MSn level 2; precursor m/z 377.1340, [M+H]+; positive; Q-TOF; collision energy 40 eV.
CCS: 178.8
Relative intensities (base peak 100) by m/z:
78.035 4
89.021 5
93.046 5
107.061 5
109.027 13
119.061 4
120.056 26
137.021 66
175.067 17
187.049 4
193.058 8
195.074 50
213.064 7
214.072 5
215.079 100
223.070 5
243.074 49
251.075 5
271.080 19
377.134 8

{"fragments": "271.080 C11H10F3N4O+, 215.079 C10H10F3N2+, 213.064 C10H8F3N2+, 193.058 C7H8F3N2O+, 109.027 C4H4F3+", "formula": "C17H15F3N6O", "groups": "aniline nitrogen; pyridine; pyrrolidine; pyrimidine; trifluoromethyl", "smiles": "Cc1cnc(-c2noc(C3(C(F)(F)F)CCN(c4ccccn4)C3)n2)nc1", "name": "5-methyl-2-{5-[1-(pyridin-2-yl)-3-(trifluoromethyl)pyrrolidin-3-yl]-1,2,4-oxadiazol-3-yl}pyrimidine"}
